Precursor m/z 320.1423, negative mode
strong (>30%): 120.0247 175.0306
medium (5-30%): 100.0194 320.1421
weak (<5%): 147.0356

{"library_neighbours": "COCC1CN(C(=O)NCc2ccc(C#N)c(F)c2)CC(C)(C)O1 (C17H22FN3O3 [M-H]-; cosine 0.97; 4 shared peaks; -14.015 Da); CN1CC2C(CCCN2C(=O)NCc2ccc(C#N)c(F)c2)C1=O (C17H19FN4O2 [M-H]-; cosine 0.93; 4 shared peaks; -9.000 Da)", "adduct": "[M-H]-", "formula": "C16H20FN3O3", "groups": "nitrile; urea; benzene ring; morpholine; aryl fluoride", "smiles": "c1(F)cc(CNC(=O)N2CCOC(COCC)C2)ccc1C#N", "name": "N-[(4-cyano-3-fluorophenyl)methyl]-2-(ethoxymethyl)morpholine-4-carboxamide", "instrument": "Bruker timsTOF Pro 2", "collision_energy": "20/40/60 eV combined", "ccs": "180.5"}
